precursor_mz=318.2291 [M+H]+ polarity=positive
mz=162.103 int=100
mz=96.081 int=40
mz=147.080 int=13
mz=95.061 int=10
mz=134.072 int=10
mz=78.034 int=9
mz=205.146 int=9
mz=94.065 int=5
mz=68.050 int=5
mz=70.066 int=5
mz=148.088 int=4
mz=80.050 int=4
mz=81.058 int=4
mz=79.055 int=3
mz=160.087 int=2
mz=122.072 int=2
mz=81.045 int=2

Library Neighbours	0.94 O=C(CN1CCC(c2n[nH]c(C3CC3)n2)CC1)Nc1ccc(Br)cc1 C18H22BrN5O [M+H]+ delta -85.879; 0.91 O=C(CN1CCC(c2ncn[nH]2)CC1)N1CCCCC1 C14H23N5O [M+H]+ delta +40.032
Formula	C17H27N5O
Fragments	205.146 C11H17N4+; 162.103 C9H12N3+; 134.072 C7H8N3+; 96.081 C6H10N+; 95.061 C5H7N2+; 94.065 C6H8N+; 78.034 C5H4N+; 68.050 C4H6N+
Smiles	CCN(C(=O)CN1CCC(c2n[nH]c(C3CC3)n2)CC1)C1CC1
Instrument	Bruker timsTOF Pro 2
Collision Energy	60 eV
Ccs	180.1
